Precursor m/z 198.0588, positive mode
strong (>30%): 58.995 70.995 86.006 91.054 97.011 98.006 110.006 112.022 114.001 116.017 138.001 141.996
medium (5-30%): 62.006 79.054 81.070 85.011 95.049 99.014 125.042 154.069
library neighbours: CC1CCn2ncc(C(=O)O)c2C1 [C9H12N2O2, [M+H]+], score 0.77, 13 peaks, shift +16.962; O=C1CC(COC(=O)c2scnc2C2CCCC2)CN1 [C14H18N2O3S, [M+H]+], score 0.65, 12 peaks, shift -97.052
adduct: [M+H]+
neutral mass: 197.0510
candidate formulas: C7H5F2N5 (+1.1 ppm), C9H11NO2S (+2.4 ppm), C6H12FNO3S (-3.4 ppm), C4H6F3N5O (-4.7 ppm)
formula: C9H11NO2S
precursor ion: C9H12NO2S+
smiles: c1nc(C2CCCC2)c(C(=O)O)s1
instrument: Orbitrap ID-X
collision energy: 60% (normalized)
